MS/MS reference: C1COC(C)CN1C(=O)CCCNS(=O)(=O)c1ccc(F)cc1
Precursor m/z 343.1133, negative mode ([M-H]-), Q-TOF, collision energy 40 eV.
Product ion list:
# Peak m/z	relative abundance	label
95.0310	11	C6H4F-
110.0421	13
158.9926	52	C6H4FO2S-
174.0032	100	C6H5FNO2S-
Ion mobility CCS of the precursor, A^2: 177.5
